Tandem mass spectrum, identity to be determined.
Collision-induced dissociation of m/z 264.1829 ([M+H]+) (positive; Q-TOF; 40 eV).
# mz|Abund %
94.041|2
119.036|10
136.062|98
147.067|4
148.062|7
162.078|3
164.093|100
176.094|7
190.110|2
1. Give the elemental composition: C13H21N5O
2. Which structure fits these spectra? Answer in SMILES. CCn1cnc2c(NC(CO)C(C)(C)C)ncnc21
